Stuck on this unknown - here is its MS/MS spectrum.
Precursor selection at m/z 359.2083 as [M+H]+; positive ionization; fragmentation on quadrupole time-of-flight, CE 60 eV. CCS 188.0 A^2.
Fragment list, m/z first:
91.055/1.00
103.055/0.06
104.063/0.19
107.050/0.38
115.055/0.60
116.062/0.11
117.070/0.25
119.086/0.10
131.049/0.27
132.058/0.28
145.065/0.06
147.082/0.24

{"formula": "C19H26N4O3", "smiles": "CCn1c(C2CC(OC)CN2CC=Cc2ccccc2OC)n[nH]c1=O"}
